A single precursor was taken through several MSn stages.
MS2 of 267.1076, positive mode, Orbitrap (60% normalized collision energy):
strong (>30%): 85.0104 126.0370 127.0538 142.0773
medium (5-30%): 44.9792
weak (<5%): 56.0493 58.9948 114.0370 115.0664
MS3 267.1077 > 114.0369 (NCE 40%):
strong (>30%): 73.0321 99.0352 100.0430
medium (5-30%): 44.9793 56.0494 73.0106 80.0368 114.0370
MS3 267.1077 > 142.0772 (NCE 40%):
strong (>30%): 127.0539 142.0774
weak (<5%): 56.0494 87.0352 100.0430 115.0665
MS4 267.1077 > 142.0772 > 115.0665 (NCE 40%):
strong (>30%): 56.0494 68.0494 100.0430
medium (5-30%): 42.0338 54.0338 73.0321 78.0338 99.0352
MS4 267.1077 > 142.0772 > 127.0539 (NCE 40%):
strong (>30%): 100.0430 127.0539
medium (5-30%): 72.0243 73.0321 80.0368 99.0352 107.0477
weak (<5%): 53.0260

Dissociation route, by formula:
C12H16FN4S+ -(C7H8FN3)-> C5H8NS+
C12H16FN4S+ -(C6H7NS)-> C6H9FN3+ -(CHN)-> C5H8FN2+
C12H16FN4S+ -(C6H7NS)-> C6H9FN3+ -(CH3)-> C5H6FN3+
Q: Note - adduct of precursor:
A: [M+H]+
Q: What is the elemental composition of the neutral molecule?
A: C12H15FN4S
Q: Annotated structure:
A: CCc1ncnc(NCc2sc(C)nc2C)c1F
